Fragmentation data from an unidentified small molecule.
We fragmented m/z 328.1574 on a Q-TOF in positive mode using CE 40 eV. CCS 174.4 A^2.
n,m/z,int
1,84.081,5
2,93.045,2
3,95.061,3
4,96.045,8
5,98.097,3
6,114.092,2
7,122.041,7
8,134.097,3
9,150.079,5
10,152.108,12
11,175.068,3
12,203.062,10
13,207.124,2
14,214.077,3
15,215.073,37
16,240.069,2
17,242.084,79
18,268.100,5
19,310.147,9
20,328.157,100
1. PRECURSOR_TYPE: [M+H]+
2. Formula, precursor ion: C17H19FN5O+
3. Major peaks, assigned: 310.147 C17H17FN5+; 268.100 C14H11FN5+; 242.084 C12H9FN5+; 215.073 C11H8FN4+; 98.097 C6H12N+; 96.045 C5H6NO+; 84.081 C5H10N+
4. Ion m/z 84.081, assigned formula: C5H10N+
5. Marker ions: 84.081 = tetrahydropyridinium (piperidine type)
6. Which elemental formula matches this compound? C17H18FN5O
7. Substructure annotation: alcohol, aniline nitrogen, benzene ring, piperidine, aryl fluoride
8. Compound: 1-[3-(2-fluorophenyl)-[1,2,4]triazolo[4,3-b]pyridazin-6-yl]-4-methylpiperidin-4-ol
9. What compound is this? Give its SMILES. CC1(O)CCN(c2ccc3nnc(-c4ccccc4F)n3n2)CC1
